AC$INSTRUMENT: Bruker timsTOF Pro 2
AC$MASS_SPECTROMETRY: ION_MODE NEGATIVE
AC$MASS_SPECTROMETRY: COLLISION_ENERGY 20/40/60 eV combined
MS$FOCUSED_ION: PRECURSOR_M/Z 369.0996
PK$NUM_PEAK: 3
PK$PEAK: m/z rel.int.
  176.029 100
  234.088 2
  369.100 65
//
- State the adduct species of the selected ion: [M-H]-
- Composition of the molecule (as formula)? C16H17F3N4OS
- Propose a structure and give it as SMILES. O=C(Nc1nc(-c2ccccc2)ns1)NC1CCCC(C(F)(F)F)C1
